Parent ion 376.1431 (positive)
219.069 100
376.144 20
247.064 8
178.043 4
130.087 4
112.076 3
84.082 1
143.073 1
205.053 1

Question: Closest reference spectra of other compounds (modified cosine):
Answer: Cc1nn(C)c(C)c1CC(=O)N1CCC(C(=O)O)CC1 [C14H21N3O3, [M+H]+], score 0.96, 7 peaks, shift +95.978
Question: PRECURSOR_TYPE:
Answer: [M+H]+
Question: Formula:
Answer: C19H22ClN3O3
Question: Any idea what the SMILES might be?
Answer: c1(Cl)ccc(-n2nc(C)c(CC(=O)N3CCC(C(=O)O)CC3)c2C)cc1
Question: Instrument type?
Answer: Bruker timsTOF Pro 2
Question: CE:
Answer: 40 eV
Question: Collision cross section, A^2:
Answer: 197.6
